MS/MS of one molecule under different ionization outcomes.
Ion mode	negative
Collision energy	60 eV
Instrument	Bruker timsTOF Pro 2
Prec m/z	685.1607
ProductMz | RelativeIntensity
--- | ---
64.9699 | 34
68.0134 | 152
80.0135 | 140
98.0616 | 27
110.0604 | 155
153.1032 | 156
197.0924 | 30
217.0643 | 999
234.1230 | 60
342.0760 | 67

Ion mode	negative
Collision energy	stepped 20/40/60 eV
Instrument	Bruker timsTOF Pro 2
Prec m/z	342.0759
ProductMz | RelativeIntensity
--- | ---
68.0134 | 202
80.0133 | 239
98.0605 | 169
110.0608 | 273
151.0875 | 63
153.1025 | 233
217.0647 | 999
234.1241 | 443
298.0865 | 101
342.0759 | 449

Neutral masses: 343.0840 from 685.1607 as [2M-H]-, 343.0832 from 342.0759 as [M-H]-.
FORMULA	C13H17N3O6S
FRAGMENTS	from the [2M-H]- precursor, 217.0643 C8H13N2O3S-; 153.1032 C8H13N2O-; 110.0604 C6H8NO-; 80.0135 C4H2NO-; 68.0134 C3H2NO-
SMILES	O=C(O)C1(C(=O)N2CCN(S(=O)(=O)Cc3ccon3)CC2)CC1
